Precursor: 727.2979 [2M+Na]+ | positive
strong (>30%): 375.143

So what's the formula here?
C19H20N4O3
MS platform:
Bruker timsTOF Pro 2
Collision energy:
20 eV
CCS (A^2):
271.4
